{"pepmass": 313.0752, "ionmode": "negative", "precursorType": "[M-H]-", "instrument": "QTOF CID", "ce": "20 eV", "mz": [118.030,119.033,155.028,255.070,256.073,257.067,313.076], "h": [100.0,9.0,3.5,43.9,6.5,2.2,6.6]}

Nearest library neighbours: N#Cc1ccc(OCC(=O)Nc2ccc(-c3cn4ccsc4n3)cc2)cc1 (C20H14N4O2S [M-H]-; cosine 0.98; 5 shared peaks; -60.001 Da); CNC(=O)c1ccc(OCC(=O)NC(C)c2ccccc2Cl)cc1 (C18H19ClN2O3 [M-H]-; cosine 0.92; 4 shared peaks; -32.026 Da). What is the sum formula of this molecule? C17H15ClN2O2. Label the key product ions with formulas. 255.070 C15H12ClN2-, 118.030 C7H4NO-. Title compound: N-(4-chloro-2,6-dimethylphenyl)-2-(4-cyanophenoxy)acetamide. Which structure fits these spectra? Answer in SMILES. Cc1cc(Cl)cc(C)c1NC(=O)COc1ccc(C#N)cc1.
